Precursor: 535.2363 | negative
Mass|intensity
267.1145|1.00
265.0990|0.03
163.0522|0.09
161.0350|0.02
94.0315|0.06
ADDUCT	[2M-H]-
FORMULA	C16H16N2O2
SMILES	O=C(c1cncc(O)c1)N1CCC(c2ccccc2)C1
INSTRUMENT	Bruker timsTOF Pro 2
COLLISION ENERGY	60 eV
CCS	220.5
